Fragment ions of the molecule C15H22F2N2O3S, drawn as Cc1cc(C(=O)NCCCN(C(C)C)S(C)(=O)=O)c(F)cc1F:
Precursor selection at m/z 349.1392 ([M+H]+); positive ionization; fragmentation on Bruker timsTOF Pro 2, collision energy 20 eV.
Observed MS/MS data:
(136.0428 m/z, 0.02) | (155.0309 m/z, 0.35) | (212.0887 m/z, 0.45) | (307.0928 m/z, 1.00) | (309.0899 m/z, 0.07) | (349.1396 m/z, 0.16)
